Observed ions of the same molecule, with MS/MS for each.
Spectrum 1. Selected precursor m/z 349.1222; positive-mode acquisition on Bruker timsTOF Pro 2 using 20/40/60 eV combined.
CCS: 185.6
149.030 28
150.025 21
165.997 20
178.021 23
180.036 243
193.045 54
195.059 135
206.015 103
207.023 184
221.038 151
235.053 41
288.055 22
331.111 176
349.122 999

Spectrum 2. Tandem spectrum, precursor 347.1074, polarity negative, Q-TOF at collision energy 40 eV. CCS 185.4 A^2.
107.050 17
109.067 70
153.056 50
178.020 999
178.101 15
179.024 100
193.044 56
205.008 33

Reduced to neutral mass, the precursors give 348.1149 from 349.1222 as [M+H]+; 348.1147 from 347.1074 as [M-H]-.
Formula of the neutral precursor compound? C17H20N2O4S
Propose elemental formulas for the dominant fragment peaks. from the [M-H]- precursor, 205.008 C9H5N2O2S-; 193.044 C9H9N2OS-; 178.020 C8H6N2OS-; 153.056 C8H9O3-; 109.067 C7H9O-
Tentative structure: COc1cc2nc(C)sc2cc1NC(=O)CC1(C(=O)O)CCCC1
What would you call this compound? 1-{[(5-methoxy-2-methyl-1,3-benzothiazol-6-yl)carbamoyl]methyl}cyclopentane-1-carboxylic acid
